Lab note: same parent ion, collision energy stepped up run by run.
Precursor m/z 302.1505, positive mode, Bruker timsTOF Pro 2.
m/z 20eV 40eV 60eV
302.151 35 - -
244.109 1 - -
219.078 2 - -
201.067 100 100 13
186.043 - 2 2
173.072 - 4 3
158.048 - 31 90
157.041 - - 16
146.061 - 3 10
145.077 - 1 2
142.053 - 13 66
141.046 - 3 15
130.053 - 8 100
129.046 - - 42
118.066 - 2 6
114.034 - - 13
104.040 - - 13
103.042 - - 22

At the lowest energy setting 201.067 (C11H9N2O2+) is the base peak; at the highest, 130.053 (C8H6N2+) is.
Q: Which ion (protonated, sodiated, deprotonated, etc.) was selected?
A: [M+H]+
Q: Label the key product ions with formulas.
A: 201.067 C11H9N2O2+, 158.048 C9H6N2O+, 157.041 C9H5N2O+, 142.053 C9H6N2+, 141.046 C9H5N2+, 130.053 C8H6N2+, 129.046 C8H5N2+
Q: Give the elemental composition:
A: C16H19N3O3
Q: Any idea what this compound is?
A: (3S)-4-[1-(4-methoxyphenyl)-1H-pyrazole-3-carbonyl]-3-methylmorpholine
Q: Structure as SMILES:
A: C1CN(C(=O)c2ccn(-c3ccc(OC)cc3)n2)C(C)CO1
